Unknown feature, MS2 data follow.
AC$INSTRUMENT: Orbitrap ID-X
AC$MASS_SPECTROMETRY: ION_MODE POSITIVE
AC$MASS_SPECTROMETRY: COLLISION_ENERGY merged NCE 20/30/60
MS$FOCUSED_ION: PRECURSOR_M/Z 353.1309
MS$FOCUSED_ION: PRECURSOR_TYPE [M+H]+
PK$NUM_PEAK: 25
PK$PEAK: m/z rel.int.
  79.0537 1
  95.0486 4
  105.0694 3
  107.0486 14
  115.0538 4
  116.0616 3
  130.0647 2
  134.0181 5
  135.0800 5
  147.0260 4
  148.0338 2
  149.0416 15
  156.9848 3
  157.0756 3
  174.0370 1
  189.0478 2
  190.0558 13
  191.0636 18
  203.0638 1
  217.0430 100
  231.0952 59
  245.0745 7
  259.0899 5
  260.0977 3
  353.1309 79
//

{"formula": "C20H20N2O2S", "smiles": "CCC(Oc1ccccc1)C(=O)Nc1nc(-c2ccccc2)c(C)s1"}
